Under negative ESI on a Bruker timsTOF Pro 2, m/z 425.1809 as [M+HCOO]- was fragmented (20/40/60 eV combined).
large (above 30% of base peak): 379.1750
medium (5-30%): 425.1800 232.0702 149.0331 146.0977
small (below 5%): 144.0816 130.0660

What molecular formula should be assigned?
C19H23F3N4O
Inferred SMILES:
CC1CCc2ccccc2N1CCC(=O)NCc1cn(C)nc1C(F)(F)F
